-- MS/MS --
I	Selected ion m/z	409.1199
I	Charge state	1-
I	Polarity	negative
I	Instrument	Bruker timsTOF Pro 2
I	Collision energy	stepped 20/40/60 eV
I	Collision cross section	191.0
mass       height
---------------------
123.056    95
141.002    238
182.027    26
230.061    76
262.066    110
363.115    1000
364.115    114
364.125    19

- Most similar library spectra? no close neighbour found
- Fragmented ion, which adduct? [M+HCOO]-
- From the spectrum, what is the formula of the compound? C16H20N4O4S
- Peak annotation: 363.115 C16H19N4O4S-, 262.066 C12H12N3O2S-, 141.002 C6H5O2S-, 123.056 C6H7N2O-
- Precursor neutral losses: CH2O2 (formic acid from the adduct) to 363.115
- What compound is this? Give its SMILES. CNC(=O)c1ccc(S(=O)(=O)N2CCOC(c3cnn(C)c3)C2)cc1
